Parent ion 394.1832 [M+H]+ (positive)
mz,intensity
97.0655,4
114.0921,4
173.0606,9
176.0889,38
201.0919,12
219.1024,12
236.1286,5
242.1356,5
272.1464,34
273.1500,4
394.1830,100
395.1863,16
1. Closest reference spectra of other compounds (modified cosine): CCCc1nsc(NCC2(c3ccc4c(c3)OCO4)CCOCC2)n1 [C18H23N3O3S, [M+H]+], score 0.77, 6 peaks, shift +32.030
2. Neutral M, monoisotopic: 393.1752
3. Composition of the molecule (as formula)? C21H25F2NO4
4. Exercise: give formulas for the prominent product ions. 272.1464 C14H20F2NO2+; 242.1356 C13H18F2NO+; 176.0889 C8H12F2NO+
5. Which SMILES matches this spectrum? C1CC(CNC(=O)C2CCCC3C2C3(F)F)(c2ccc3c(c2)OCO3)CCO1
6. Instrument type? Bruker timsTOF Pro 2
7. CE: 20 eV
8. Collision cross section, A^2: 187.5
